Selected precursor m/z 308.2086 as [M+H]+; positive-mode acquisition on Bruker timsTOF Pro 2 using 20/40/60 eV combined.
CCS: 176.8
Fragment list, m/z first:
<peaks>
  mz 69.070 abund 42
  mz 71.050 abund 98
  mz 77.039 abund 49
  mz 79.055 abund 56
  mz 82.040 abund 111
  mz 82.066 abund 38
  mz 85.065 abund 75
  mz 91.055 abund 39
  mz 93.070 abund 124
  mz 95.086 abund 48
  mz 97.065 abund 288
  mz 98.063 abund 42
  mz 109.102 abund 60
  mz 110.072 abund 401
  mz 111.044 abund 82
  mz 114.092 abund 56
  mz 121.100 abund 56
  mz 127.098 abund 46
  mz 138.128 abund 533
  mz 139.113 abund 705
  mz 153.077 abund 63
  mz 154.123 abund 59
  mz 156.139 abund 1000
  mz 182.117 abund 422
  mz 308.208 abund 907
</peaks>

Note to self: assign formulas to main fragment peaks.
182.117 C10H16NO2+; 156.139 C9H18NO+; 139.113 C9H15O+; 138.128 C9H16N+; 110.072 C5H8N3+
Give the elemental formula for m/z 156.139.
C9H18NO+
What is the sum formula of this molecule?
C15H25N5O2
What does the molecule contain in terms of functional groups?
urea
Annotated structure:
CC1(C)CN(C(=O)NCc2cnn(CC)n2)C1C1CCCO1
